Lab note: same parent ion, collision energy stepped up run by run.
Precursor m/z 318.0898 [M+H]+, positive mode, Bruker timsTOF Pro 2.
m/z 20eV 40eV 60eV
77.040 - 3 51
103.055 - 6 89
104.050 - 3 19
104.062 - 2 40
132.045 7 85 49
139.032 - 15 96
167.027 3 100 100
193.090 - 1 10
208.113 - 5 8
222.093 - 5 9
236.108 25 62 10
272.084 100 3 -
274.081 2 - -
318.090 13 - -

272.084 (C16H15ClNO+) dominates at low energy and 167.027 (C9H8ClO+) at high energy.
{"formula": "C17H16ClNO3", "name": "2-[3-(2-chloro-4,5-dimethylbenzamido)phenyl]acetic acid", "smiles": "Cc1cc(Cl)c(C(=O)Nc2cccc(CC(=O)O)c2)cc1C"}
